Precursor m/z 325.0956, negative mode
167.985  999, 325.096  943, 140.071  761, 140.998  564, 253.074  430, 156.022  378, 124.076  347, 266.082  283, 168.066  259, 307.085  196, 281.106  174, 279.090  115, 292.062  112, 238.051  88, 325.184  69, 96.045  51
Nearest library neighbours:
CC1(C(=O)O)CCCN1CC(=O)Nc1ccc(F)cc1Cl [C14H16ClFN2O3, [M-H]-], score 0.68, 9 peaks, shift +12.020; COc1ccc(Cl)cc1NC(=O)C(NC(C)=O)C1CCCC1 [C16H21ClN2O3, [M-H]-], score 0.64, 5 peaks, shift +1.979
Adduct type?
[M-H]-
So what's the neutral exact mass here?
326.1033
Candidate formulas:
C15H19ClN2O4 (-1.4 ppm), C16H14F4N2O (-4.1 ppm), C14H22ClF2O2P (+4.5 ppm); 33 CHNOPSFCl formulas within 5 ppm
Formula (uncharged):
C15H19ClN2O4
Instrument:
Orbitrap ID-X
CE:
30% (normalized)
